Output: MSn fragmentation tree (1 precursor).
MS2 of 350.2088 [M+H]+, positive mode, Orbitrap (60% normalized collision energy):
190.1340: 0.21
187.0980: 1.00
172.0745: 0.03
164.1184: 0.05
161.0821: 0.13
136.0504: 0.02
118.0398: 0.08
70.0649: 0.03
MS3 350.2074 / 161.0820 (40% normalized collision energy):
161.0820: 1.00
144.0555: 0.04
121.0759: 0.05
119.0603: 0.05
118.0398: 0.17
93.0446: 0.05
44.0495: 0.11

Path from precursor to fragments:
C19H24N7+, minus C11H15N3 gives C8H9N4+
Proposed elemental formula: C19H23N7
Compound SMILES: Cc1nc(C2CC2)nc(N2CCN(c3ncnc4[nH]ccc34)CC2)c1C
Best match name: 2-cyclopropyl-4,5-dimethyl-6-(4-{7H-pyrrolo[2,3-d]pyrimidin-4-yl}piperazin-1-yl)pyrimidine
